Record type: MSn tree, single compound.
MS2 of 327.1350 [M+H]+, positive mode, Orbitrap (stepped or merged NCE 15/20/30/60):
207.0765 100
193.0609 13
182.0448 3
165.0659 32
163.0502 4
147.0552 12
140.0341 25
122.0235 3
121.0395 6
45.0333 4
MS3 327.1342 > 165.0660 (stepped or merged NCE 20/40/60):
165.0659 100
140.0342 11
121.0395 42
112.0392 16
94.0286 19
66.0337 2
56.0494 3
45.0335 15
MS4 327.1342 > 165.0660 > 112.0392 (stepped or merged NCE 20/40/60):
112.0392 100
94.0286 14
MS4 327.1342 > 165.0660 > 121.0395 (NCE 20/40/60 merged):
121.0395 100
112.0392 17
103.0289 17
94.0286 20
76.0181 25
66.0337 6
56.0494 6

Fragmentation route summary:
C18H19N2O4+ -(C10H10O2)-> C8H9N2O2+ -(C3H3N)-> C5H6NO2+
C18H19N2O4+ -(C10H10O2)-> C8H9N2O2+ -(C2H4O)-> C6H5N2O+
- Write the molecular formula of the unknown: C18H18N2O4
- What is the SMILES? COC(=O)c1cccc(C(=O)N2CCOc3ccccc3C2C)n1
